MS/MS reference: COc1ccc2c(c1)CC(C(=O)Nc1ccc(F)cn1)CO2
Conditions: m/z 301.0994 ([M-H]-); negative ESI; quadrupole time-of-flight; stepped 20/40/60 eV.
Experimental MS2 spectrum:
| m/z | rel. int. |
|---|---|
| 177.0559 | 100 |
| 162.0322 | 66 |
| 111.0364 | 22 |
| 161.0243 | 16 |
| 134.0382 | 15 |
| 148.0534 | 11 |
| 301.0990 | 9 |
| 145.0295 | 4 |
Collision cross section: 173.4
